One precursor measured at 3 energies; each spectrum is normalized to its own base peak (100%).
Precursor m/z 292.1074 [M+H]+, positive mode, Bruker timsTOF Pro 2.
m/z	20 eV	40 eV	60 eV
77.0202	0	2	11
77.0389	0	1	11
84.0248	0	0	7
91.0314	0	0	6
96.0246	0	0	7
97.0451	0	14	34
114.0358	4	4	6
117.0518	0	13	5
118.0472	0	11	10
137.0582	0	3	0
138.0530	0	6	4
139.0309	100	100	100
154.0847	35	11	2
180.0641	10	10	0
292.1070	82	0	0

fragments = 180.0641 C7H9F3NO+; 154.0847 C6H11F3N+; 139.0309 C6H4FN2O+; 118.0472 C5H6F2N+; 117.0518 C6H7F2+; 97.0451 C6H6F+; 77.0202 C3H3F2+
formula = C12H13F4N3O
smiles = O=C(Nc1ccncc1F)N1CCC(C(F)(F)F)CC1
name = N-(3-fluoropyridin-4-yl)-4-(trifluoromethyl)piperidine-1-carboxamide
